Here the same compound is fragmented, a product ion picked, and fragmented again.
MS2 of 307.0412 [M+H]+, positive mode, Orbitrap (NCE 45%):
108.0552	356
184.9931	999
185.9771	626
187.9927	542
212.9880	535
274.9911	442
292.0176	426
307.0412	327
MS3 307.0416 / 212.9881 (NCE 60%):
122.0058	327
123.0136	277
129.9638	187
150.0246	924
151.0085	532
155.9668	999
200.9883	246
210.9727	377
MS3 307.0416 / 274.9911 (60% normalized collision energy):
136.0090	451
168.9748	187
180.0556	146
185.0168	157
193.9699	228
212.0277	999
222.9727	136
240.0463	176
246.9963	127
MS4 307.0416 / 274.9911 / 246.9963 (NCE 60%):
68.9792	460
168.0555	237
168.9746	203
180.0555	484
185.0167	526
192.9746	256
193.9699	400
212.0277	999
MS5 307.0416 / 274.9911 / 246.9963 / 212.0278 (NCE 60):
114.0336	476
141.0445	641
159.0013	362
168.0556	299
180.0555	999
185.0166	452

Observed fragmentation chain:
C13H12ClN4OS+, minus C5H6N2 gives C8H6ClN2OS+
C13H12ClN4OS+, minus CH6N gives C12H6ClN3OS+, minus CO gives C11H6ClN3S+, minus Cl gives C11H6N3S+
Question: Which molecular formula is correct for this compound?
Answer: C13H11ClN4OS
Question: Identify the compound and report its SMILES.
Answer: n1cccnc1CNc1nc2c(OC)ccc(Cl)c2s1
